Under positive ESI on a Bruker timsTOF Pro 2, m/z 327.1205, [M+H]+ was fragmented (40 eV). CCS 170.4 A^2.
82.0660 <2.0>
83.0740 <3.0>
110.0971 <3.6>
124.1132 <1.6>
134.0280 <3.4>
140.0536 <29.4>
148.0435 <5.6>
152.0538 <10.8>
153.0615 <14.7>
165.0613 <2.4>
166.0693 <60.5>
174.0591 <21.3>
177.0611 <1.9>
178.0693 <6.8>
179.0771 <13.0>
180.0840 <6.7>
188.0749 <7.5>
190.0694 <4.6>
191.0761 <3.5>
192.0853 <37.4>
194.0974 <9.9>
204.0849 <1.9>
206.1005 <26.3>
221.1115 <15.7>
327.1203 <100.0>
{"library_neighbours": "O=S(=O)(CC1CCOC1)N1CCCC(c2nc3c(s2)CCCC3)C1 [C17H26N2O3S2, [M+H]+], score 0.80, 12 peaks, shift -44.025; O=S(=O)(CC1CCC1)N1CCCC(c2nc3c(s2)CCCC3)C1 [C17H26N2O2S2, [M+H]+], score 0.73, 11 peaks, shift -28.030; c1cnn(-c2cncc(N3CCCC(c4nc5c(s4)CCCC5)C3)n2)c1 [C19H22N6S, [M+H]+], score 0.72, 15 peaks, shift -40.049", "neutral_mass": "326.1123", "formula": "C15H22N2O2S2", "precursor_ion": "C15H23N2O2S2+", "smiles": "O=S(=O)(C1CC1)N1CCCC(c2nc3c(s2)CCCC3)C1"}
